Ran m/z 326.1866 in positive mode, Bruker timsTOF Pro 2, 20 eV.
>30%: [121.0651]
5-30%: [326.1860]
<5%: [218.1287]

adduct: [M+H]+
formula: C19H23N3O2
precursor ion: C19H24N3O2+
smiles: c1(Cn2nccc2NC(=O)C2CC3CCC2C3)ccc(OC)cc1
